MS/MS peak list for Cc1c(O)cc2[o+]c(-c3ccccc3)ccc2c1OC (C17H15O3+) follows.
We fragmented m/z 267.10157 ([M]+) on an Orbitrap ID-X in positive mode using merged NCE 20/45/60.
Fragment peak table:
267.10178|100 C17H15O3+
252.07841|72 C16H12O3+
251.07057|18 C16H11O3+
224.08354|20 C15H12O2+
223.07569|28 C15H11O2+
207.08077|11 C15H11O+
197.05987|17
196.08830|3 C14H12O+
195.08061|6 C14H11O+
181.06506|6
167.08565|5
153.06991|3
147.04392|2 C9H7O2+
118.04131|3
105.03343|4
